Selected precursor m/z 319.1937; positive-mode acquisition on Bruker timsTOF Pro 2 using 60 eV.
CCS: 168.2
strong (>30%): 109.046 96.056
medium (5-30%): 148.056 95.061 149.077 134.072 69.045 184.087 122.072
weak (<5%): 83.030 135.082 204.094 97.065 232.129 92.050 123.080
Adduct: [M+H]+
Formula: C17H23FN4O
Fragments: 149.077 C10H10F+, 148.056 C9H7FN+, 109.046 C7H6F+
Groups: methoxy; secondary amine; benzene ring; aryl fluoride
Smiles: C(C)(CNC1CCc2nc(COC)nn2C1)c1ccc(F)cc1
Name: N-[2-(4-fluorophenyl)propyl]-2-(methoxymethyl)-5H,6H,7H,8H-[1,2,4]triazolo[1,5-a]pyridin-6-amine
